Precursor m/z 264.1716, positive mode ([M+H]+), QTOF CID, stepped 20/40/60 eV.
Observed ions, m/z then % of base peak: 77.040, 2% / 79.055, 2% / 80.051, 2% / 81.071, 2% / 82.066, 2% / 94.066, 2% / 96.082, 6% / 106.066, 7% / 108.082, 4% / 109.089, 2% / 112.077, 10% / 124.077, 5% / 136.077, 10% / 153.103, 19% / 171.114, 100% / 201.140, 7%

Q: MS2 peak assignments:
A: 171.114 C8H15N2O2+, 153.103 C8H13N2O+, 136.077 C8H10NO+, 112.077 C6H10NO+, 106.066 C7H8N+
Q: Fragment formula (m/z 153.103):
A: C8H13N2O+
Q: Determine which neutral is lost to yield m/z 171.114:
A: C6H7N
Q: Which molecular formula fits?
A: C14H21N3O2
Q: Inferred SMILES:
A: NC(=O)CC1(O)CCCN(CCc2ccncc2)C1
